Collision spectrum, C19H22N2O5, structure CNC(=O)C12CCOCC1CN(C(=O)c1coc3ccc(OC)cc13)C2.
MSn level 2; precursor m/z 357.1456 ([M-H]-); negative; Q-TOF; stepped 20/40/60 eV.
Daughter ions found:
strong (>30%): 357.148 132.022
medium (5-30%): 342.123 154.088 270.110 282.114 255.097 300.122 191.037 285.097 147.047
weak (<5%): 267.079 126.091 285.102 190.053 252.068 209.085 255.092 105.033 267.089
Ion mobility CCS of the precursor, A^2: 185.3
